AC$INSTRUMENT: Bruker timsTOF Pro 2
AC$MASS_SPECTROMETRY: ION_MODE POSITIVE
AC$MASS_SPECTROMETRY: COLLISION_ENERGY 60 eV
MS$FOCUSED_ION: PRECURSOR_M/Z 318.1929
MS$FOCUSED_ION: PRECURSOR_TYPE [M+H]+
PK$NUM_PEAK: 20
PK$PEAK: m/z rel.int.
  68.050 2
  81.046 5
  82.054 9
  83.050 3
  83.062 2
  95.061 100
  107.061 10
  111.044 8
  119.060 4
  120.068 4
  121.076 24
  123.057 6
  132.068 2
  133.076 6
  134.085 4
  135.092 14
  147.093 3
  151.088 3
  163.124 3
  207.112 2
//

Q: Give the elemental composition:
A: C16H23N5O2
Q: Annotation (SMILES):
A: CCn1ccnc1C1OCCCC1C(=O)NCc1cncn1C
